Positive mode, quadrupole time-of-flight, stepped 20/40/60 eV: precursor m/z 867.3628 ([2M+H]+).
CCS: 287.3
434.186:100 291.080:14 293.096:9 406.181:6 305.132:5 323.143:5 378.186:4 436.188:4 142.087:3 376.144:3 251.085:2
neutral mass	433.1784
formula	C20H27N5O4S
smiles	Cc1c(C(=O)N2CC(C)OC(C)C2)nnn1-c1cccc2c1CCN(S(C)(=O)=O)C2
